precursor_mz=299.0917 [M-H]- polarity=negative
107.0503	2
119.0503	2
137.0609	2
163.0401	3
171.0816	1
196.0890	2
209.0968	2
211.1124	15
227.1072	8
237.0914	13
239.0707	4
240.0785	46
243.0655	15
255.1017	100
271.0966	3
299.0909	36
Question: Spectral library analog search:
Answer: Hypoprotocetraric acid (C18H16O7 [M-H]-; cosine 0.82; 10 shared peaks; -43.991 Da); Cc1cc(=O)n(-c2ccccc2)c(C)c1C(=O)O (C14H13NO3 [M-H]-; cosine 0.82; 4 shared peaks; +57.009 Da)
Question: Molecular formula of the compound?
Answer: C17H16O5
Question: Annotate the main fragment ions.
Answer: 255.1017 C16H15O3-; 243.0655 C14H11O4-; 240.0785 C15H12O3-
Question: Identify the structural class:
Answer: Depsides and depsidones
Question: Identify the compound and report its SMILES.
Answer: Cc1cc(O)c(C)c2c1Oc1c(C)c(O)cc(C)c1C(=O)O2
Question: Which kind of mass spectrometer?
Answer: Orbitrap ID-X
Question: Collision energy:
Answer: NCE 30
